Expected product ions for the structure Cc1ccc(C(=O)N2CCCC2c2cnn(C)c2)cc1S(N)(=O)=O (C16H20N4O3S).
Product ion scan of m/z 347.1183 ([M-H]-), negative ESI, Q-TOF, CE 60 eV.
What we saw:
W [<5%]: 107.049,146.062,213.034 | M [5-30%]: 61.970,63.963,77.965,169.019 | S [>30%]: 78.973,79.982
